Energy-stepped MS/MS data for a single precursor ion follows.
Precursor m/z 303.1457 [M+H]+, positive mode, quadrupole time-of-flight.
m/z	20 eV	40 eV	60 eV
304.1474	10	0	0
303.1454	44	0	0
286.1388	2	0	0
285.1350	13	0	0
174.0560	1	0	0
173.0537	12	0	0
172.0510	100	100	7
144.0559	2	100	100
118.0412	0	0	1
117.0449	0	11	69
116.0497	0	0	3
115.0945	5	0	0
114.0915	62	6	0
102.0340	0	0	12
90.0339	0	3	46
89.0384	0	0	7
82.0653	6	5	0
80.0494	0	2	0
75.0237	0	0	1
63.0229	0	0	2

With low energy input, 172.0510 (C9H6N3O+) is the prominent product ion; with high energy input, 144.0559 (C8H6N3+) is.
Fragments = 285.1350 C15H17N4O2+; 172.0510 C9H6N3O+; 144.0559 C8H6N3+; 114.0915 C6H12NO+; 102.0340 C7H4N+; 90.0339 C6H4N+
Formula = C15H18N4O3
Smiles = [nH]1ncnc1-c1cccc(C(=O)N2CC(OC)CC2CO)c1
